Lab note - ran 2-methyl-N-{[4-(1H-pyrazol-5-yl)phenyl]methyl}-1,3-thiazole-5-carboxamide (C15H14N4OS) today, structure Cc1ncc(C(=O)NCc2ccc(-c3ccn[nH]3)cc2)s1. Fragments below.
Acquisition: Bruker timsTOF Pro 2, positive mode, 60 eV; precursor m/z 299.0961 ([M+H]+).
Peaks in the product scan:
Mass,Intensity (%),assignment
77.039,6,C6H5+
98.006,6,C4H4NS+
100.022,9,C4H6NS+
103.055,10,
127.055,39,
128.062,100,
130.066,6,
157.077,29,C10H9N2+
